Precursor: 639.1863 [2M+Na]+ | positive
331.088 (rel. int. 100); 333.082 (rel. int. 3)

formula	C18H16N2OS
rdbe	12
instrument	Bruker timsTOF Pro 2
collision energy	stepped 20/40/60 eV
ccs	242.4
